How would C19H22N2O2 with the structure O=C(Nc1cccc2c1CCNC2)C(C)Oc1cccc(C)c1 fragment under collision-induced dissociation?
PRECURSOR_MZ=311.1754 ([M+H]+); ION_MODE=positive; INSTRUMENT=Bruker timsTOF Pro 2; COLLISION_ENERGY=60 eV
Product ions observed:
intermediate (5-30%): 117.058 [C8H7N+] 146.097 [C10H12N+] 118.065 [C8H8N+] 158.097 [C11H12N+] 147.094 [C9H11N2+] 128.062 103.055 [C8H7+] 105.070 [C8H9+] 120.081 [C8H10N+] 142.066 [C10H8N+] 129.070 | dominant (above 30% of base peak): 91.055 [C7H7+] 130.066 [C9H8N+] 131.073 [C9H9N+] 143.074 [C10H9N+] 115.055 [C9H7+] 145.077 [C9H9N2+] 132.081 [C9H10N+]
Ion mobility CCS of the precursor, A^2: 186.4
